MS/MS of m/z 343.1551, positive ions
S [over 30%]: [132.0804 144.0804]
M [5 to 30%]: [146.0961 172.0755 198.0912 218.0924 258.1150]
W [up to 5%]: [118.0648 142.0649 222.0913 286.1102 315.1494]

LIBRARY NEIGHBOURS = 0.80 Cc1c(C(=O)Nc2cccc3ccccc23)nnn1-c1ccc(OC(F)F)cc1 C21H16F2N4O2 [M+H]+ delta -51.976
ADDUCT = [M+H]+
FORMULA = C21H18N4O
FRAGMENTS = 172.0755 C11H10NO+; 144.0804 C10H10N+; 142.0649 C10H8N+
NAME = 5-ethyl-N-(2-naphthyl)-1-phenyl-1H-1,2,3-triazole-4-carboxamide
SMILES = CCc1c(C(=O)Nc2ccc3ccccc3c2)nnn1-c1ccccc1
INSTRUMENT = Orbitrap ID-X
COLLISION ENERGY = 30% (normalized)
